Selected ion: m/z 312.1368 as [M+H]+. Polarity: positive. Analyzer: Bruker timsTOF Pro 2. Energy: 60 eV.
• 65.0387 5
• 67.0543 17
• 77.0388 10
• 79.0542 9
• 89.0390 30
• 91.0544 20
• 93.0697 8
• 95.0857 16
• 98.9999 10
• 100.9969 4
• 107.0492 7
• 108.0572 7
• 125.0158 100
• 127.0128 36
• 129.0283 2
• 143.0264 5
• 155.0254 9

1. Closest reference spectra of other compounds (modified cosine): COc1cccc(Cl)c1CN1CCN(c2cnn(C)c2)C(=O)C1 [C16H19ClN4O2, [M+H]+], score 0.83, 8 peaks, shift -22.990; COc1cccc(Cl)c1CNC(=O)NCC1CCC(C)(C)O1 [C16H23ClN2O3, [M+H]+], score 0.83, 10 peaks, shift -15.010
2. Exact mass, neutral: 311.1288
3. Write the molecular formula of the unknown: C16H22ClNO3
4. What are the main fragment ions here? 125.0158 C7H6Cl+, 98.9999 C5H4Cl+, 95.0857 C7H11+, 91.0544 C7H7+, 89.0390 C7H5+, 79.0542 C6H7+, 77.0388 C6H5+, 67.0543 C5H7+
5. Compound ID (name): 2-(3-chloro-2-methylphenoxy)-N-[(1s,4s)-4-(hydroxymethyl)cyclohexyl]acetamide
6. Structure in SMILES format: Cc1c(Cl)cccc1OCC(=O)NC1CCC(CO)CC1
